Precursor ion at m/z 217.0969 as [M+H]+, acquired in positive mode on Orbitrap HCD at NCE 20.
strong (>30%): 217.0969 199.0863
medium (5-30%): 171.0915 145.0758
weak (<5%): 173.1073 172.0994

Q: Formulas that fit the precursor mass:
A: C12H12N2O2 (-1.2 ppm), C9H16ClF3 (+1.7 ppm), C7H13ClN6 (+2.8 ppm), C7H12F4N2O (+4.8 ppm)
Q: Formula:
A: C12H12N2O2
Q: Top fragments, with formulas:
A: 199.0863 C12H11N2O+; 172.0994 C11H12N2+; 171.0915 C11H11N2+; 145.0758 C9H9N2+
Q: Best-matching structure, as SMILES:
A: CC(Cc1cnc2ccccc2n1)C(=O)O
